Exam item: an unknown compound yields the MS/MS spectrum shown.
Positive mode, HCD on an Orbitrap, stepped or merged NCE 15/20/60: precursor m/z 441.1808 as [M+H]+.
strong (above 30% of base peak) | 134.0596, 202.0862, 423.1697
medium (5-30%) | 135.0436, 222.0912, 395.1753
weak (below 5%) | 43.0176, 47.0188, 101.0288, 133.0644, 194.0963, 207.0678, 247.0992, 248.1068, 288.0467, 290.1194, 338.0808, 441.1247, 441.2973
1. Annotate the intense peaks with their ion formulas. 423.1697 C27H23N2O3+; 395.1753 C26H23N2O2+; 222.0912 C15H12NO+; 202.0862 C12H12NO2+; 135.0436 C8H7O2+; 134.0596 C8H8NO+
2. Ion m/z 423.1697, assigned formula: C27H23N2O3+
3. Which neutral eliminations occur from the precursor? H2O (water) to 423.1697
4. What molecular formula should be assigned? C27H24N2O4
5. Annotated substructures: lactam, alcohol, methoxy, benzene ring
6. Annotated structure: COc1ccc(-c2nc(CN3C(=O)C(O)(c4ccc(C)cc4)c4ccccc43)c(C)o2)cc1
